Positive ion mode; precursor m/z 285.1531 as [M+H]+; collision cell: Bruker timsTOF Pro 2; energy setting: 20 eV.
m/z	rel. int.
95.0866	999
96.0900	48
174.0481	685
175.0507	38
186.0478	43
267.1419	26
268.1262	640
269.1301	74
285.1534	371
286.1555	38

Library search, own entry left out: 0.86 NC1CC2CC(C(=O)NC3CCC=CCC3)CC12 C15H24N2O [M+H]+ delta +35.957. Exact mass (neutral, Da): 284.1449. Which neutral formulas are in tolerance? C8H24N6OS2 (+1.8 ppm), C13H18F2N4O (+3.4 ppm), C11H24O8 (-4.6 ppm); 20 CHNOPSFCl formulas within 10 ppm. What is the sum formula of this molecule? C13H18F2N4O. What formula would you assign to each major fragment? 268.1262 C13H16F2N3O+; 186.0478 C7H6F2N3O+; 174.0481 C6H6F2N3O+; 95.0866 C7H11+. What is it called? N-[(1-aminocyclohexyl)methyl]-6-(difluoromethyl)pyrimidine-4-carboxamide. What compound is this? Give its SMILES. NC1(CNC(=O)c2cc(C(F)F)ncn2)CCCCC1.
